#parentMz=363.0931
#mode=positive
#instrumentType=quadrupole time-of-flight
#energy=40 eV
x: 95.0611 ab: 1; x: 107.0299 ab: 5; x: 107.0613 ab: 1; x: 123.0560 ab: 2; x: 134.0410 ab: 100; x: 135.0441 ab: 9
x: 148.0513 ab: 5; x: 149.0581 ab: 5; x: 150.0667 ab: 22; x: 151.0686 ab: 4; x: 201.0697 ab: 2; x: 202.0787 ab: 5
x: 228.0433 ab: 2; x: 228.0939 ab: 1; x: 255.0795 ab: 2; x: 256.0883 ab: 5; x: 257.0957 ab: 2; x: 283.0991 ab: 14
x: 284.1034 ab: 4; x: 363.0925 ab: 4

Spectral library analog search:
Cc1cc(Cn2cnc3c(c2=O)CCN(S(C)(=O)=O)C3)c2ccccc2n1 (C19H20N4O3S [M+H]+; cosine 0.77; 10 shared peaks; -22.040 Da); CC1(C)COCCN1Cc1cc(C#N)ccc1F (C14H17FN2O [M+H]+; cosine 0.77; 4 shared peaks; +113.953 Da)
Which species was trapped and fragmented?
[M+H]+
Formula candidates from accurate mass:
C16H15FN4O3S (+2.6 ppm), C10H15ClF4N6O2 (-6.3 ppm), C10H17ClF6N2O3 (+7.3 ppm); 132 CHNOPSFCl formulas within 10 ppm
Which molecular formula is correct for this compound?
C16H15FN4O3S
Best-matching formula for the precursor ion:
C16H16FN4O3S+
Unsaturation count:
11
Structural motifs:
nitrile; sulfonamide; benzene ring; pyrimidine; aryl fluoride
Deduced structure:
CS(=O)(=O)N1CCc2c(ncn(Cc3cc(F)ccc3C#N)c2=O)C1
